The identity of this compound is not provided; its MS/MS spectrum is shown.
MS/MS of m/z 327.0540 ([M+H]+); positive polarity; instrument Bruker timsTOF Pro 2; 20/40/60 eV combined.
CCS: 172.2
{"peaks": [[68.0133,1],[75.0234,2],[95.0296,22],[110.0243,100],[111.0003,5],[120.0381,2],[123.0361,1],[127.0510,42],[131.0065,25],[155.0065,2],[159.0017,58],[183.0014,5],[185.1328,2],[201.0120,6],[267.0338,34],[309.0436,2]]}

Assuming [M+H]+, what neutral mass results? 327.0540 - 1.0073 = 326.0467 Da.
formula_candidates=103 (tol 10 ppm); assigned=C14H12ClFN2O4; error=-0.7 ppm; rdbe=9
Main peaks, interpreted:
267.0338 C12H9ClFN2O2+, loss of acetic acid (C2H4O2)
201.0120 C9H7ClFO2+, loss of C5H6N2O2
183.0014 C9H5ClFO+, loss of C5H8N2O3
131.0065 C6H5ClF+, loss of C8H8N2O4
95.0296 C6H4F+, loss of C8H9ClN2O4
These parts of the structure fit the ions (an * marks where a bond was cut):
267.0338 *C(NC(=O)c1ncoc1C)c1ccc(Cl)c(F)c1
201.0120 *C(CC(=O)O)c1ccc(Cl)c(F)c1
183.0014 *C(=O)CC(*)c1ccc(Cl)c(F)c1
131.0065 *c1ccc(Cl)c(F)c1
The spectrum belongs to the C14H12ClFN2O4 compound N(C(=O)c1ncoc1C)C(CC(=O)O)c1ccc(Cl)c(F)c1.
